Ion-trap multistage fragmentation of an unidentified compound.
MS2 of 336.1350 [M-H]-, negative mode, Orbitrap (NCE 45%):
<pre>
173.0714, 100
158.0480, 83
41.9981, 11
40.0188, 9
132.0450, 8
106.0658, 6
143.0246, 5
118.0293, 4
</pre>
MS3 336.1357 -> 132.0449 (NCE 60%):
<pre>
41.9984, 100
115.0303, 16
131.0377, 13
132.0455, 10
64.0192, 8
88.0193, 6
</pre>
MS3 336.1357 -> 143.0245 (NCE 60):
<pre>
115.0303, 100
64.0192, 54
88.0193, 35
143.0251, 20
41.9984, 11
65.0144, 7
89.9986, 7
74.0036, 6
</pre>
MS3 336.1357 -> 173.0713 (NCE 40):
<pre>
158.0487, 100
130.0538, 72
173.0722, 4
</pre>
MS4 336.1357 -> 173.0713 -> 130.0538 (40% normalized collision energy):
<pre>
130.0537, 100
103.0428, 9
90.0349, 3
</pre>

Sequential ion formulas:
C19H18N3O3- -(C11H12N2O2)-> C8H6NO-
C19H18N3O3- -(C9H9NO2)-> C10H9N2O- -(C2H3O)-> C8H6N2-
FORMULA	C19H19N3O3
SMILES	COc1cccc(-c2cc(C(=O)Nc3cc(CO)ccc3C)[nH]n2)c1
